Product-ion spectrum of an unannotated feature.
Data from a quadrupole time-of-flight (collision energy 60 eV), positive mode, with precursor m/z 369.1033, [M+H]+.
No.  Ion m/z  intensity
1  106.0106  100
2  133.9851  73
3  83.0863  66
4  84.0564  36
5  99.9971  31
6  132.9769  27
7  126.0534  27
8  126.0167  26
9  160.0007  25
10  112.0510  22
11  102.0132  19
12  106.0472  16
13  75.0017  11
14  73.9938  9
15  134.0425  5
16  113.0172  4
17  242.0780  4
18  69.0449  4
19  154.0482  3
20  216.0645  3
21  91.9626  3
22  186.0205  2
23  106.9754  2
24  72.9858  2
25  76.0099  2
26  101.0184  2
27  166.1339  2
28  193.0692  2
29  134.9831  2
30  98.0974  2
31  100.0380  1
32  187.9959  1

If [M+H]+ is correct, the neutral compound is 369.1033 - 1.0073 = 368.0960 Da.
Note: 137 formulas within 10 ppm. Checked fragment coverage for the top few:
C15H15ClF2N6O -1.0 ppm, 95%
C15H17FN4O4S +1.5 ppm, 99%
C12H18F2N4O5S -1.6 ppm, 99%
C13H19F3N4OS2 +2.1 ppm, 100%
C11H24F3N2O2PS2 -2.4 ppm, 95%
Equally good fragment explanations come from C13H19F3N4OS2 and C15H17FN4O4S. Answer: C13H19F3N4OS2, with +2.1 ppm error and RDBE 5.
Sub-formulas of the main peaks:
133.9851 C2H4N3S2+, loss of C11H16F3NO
126.0534 C4H7F3N+, loss of C9H13N3OS2
126.0167 C3H3F3NO+, loss of C10H17N3S2
106.0106 C3H2F2NO+, loss of C10H18FN3S2
102.0132 C2H4N3S+, loss of C11H16F3NOS
99.9971 C2H2N3S+, loss of C11H18F3NOS
83.0863 C6H11+, loss of C7H9F3N4OS2
Annotated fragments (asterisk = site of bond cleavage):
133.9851 *Nc1nnc(S*)s1
126.0167 *C(=O)NCC(F)(F)F
102.0132 *Nc1nnc(*)s1
99.9971 *Nc1nnc(*)s1
Confirmed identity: 2-{[5-(cyclohexylamino)-1,3,4-thiadiazol-2-yl]sulfanyl}-N-(2,2,2-trifluoroethyl)propanamide, C13H19F3N4OS2, CC(Sc1nnc(NC2CCCCC2)s1)C(=O)NCC(F)(F)F
